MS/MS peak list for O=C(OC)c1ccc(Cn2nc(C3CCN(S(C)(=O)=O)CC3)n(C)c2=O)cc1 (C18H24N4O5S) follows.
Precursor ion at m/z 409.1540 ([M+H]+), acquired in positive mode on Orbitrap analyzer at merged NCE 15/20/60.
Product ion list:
m/z            Abundance %    Ion
============================================
82.0648        12             C5H8N+
90.0460        2              C7H6+
91.0538        2              C7H7+
118.0409       8
121.0644       33             C8H9O+
123.0912       7
130.0284       5
149.0593       25             C9H9O2+
162.0581       3              C6H12NO2S+
203.0847       3
244.1081       2              C13H14N3O2+
377.1293       3              C17H21N4O4S+
395.1384       100            C17H23N4O5S+
409.1534       11             C18H25N4O5S+
